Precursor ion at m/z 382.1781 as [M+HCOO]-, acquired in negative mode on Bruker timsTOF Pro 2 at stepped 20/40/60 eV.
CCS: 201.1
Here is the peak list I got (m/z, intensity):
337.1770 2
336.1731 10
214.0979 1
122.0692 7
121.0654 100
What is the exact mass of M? 337.1802. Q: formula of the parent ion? C18H25FN3O5-. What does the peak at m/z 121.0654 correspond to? C8H9O-. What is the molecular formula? C17H24FN3O3. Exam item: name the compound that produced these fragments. (2S,4R)-1-({[2-(2,6-dimethylphenoxy)ethyl]carbamoyl}methyl)-4-fluoropyrrolidine-2-carboxamide. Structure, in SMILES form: C(C(=O)NCCOc1c(C)cccc1C)N1CC(F)CC1C(N)=O.
